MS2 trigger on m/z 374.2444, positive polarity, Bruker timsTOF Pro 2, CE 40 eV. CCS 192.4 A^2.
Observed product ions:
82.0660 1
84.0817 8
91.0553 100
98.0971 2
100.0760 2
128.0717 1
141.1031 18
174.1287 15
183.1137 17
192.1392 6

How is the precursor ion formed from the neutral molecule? [M+H]+
Which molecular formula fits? C21H31N3O3
Top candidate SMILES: CC(=O)N1CCC(CNC(=O)N2CCC(OCc3ccccc3)CC2)CC1
